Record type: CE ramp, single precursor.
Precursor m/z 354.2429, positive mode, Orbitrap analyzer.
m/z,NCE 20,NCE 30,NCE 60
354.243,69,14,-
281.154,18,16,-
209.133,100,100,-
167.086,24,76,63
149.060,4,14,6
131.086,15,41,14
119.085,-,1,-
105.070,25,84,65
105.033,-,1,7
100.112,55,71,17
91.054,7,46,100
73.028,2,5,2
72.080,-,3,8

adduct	[M+H]+
fragments	281.154 C19H21O2+; 209.133 C16H17+; 167.086 C13H11+; 131.086 C10H11+; 100.112 C6H14N+
formula	C23H31NO2
class	Benzenoids > Benzene and substituted derivatives > Diphenylmethanes
smiles	C(=O)(OCCN(CC)CC)C(CCC)(c1ccccc1)c1ccccc1
name	proadifen
